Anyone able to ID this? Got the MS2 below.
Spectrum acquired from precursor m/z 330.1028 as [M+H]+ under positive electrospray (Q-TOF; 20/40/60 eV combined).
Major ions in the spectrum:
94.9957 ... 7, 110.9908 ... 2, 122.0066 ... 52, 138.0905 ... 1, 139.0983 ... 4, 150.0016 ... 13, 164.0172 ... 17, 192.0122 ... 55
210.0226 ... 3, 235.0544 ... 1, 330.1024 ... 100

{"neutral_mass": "329.0946", "precursor_ion": "C15H16N5O2S+", "formula": "C15H15N5O2S", "groups": "amide; thiophene", "smiles": "c12nnc(C)n1CCN(C(=O)c1nc(-c3cccs3)oc1C)C2"}
